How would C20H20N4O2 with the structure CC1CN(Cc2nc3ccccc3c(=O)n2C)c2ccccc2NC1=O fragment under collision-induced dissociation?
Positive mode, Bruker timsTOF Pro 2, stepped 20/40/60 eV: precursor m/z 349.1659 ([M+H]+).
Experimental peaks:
92.0499 [17] <C6H6N+>
119.0608 [14] <C7H7N2+>
133.0766 [99] <C8H9N2+>
161.0714 [15] <C9H9N2O+>
171.0921 [21] <C11H11N2+>
189.1029 [20] <C11H13N2O+>
331.1562 [100] <C20H19N4O+>
349.1667 [50] <C20H21N4O2+>
